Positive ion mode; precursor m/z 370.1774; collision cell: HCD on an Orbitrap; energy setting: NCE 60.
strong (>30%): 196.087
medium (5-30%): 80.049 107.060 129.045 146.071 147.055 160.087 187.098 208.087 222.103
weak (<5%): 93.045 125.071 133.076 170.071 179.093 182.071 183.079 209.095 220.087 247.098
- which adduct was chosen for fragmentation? [M+H]+
- Candidate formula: C21H19N7
- Proposed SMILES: Cc1ncc(C)n2nc(C3CC3c3nc4c5cccnc5ccn4c3C)nc12
